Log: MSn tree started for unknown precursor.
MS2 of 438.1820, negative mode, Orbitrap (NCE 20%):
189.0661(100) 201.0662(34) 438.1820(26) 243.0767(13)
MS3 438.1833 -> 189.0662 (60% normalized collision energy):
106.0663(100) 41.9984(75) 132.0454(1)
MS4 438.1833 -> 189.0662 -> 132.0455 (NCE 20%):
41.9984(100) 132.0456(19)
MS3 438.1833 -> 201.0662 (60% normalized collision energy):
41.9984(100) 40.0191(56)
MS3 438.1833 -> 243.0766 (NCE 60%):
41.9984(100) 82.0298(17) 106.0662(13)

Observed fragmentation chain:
C27H24N3O3- -(C17H15NO)-> C10H9N2O2- -(C2H3NO)-> C8H6NO-
C27H24N3O3- -(C16H15NO)-> C11H9N2O2-
C27H24N3O3- -(C14H13N)-> C13H11N2O3-
Adduct: [M-H]-
Formula: C27H25N3O3
Smiles: Cc1cccc(N2C(=O)NC(CCC(=O)N3Cc4ccccc4-c4ccccc4C3)C2=O)c1
